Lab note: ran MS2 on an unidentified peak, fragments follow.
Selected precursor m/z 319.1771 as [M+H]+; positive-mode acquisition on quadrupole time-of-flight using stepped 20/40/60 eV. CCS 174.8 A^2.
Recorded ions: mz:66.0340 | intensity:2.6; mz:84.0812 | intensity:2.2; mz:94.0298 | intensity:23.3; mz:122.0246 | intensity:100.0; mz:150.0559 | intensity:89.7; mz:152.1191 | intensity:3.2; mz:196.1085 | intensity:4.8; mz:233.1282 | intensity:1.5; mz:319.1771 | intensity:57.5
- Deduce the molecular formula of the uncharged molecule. C16H22N4O3
- Best-matching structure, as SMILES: CCOc1ccc(C(=O)N2CCCC(N3CCNC3=O)C2)cn1
